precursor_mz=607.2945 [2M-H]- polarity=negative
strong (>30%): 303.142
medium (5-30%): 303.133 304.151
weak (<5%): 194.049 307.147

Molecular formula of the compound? C13H19F3N4O
MS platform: Bruker timsTOF Pro 2
Energy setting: stepped 20/40/60 eV
CCS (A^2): 242.6
